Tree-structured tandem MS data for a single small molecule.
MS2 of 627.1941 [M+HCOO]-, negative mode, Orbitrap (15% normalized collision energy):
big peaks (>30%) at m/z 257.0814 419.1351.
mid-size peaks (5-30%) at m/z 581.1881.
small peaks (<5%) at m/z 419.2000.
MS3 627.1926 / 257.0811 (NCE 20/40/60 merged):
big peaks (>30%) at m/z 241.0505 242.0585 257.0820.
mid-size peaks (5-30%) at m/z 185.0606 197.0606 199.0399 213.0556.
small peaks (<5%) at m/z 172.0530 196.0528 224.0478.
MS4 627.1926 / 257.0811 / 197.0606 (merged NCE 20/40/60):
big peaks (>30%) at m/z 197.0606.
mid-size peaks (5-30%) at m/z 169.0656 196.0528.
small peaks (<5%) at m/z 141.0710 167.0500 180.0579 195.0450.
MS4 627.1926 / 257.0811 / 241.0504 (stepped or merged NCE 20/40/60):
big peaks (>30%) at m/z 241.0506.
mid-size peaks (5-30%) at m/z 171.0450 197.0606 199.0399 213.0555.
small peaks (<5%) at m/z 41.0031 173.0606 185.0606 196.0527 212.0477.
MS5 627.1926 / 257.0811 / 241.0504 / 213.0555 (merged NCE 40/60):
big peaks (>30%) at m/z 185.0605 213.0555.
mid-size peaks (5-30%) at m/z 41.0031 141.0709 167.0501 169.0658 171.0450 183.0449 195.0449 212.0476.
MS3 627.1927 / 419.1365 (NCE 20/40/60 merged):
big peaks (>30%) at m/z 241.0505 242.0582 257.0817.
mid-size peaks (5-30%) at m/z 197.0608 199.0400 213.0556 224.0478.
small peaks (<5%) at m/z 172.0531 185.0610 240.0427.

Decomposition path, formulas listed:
C28H35O16-, minus C13H22O12 gives C15H13O4-, minus C2H4O2 gives C13H9O2-
C28H35O16-, minus C13H22O12 gives C15H13O4-, minus CH4 gives C14H9O4-, minus CO gives C13H9O3-
C28H35O16-, minus C7H12O7 gives C21H23O9-
Formula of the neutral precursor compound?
C27H34O14
What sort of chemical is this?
Phenylpropanoids and polyketides / Stilbenes
NPClassifier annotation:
Shikimates and Phenylpropanoids / Stilbenoids / Monomeric stilbenes
Best-matching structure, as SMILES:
COc1cc(C=Cc2cc(O)cc(OC3OC(CO)C(O)C(O)C3O)c2)ccc1OC1OC(CO)C(O)C(O)C1O
Proposed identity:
Gnetifolin K
